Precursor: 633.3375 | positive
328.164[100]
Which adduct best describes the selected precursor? [2M+Na]+. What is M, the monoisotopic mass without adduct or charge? 305.1739. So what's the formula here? C16H23N3O3. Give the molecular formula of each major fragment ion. 328.164 C16H23N3NaO3+. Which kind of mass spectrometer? Bruker timsTOF Pro 2. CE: 20 eV. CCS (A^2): 242.0.
